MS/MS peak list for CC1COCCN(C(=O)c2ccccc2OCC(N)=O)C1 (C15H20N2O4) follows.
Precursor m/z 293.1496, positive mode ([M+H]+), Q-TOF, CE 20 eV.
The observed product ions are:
- > 30 %: 116.108 [C6H14NO+] / 121.029 [C7H5O2+] / 150.055 [C8H8NO2+] / 178.050 [C9H8NO3+] / 293.150 [C15H21N2O4+]
- 5–30 %: 248.129 [C14H18NO3+] / 276.124 [C15H18NO4+]
- ≤ 5 %: 128.107 [C7H14NO+] / 275.140 [C15H19N2O3+]
CCS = 165.5
